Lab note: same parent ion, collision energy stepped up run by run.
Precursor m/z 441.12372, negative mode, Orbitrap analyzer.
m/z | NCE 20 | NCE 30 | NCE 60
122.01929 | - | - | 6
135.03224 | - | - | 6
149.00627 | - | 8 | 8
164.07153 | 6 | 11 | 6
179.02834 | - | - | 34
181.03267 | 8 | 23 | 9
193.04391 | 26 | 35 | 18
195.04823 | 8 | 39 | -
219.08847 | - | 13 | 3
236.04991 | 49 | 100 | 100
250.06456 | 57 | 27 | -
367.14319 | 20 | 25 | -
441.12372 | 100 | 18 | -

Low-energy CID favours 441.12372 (C21H21N4O5S-), whereas high-energy CID favours 236.04991 (C10H10N3O2S-).
What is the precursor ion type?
[M-H]-
Fragment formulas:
250.06456 C11H12N3O2S-; 236.04991 C10H10N3O2S-; 164.07153 C9H10NO2-
What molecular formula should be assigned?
C21H22N4O5S
Tentative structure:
CCOC(=O)c1ccc(NC(=O)CSc2c(C)cnc3c2c(=O)n(C)c(=O)n3C)cc1
